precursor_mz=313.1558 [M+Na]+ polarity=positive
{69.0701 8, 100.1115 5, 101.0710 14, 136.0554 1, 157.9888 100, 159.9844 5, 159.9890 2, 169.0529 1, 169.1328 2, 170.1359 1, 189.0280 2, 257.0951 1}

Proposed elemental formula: C13H26N2O3S. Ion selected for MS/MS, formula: C13H26N2NaO3S+. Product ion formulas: 157.9888 C3H5NNaO3S+, 101.0710 C4H9N2O+, 100.1115 C6H14N+, 69.0701 C5H9+. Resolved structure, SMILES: CC(C1CC1)N(C)C(=O)NCCS(=O)(=O)C(C)(C)C. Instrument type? Bruker timsTOF Pro 2. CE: 40 eV. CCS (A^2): 175.8.
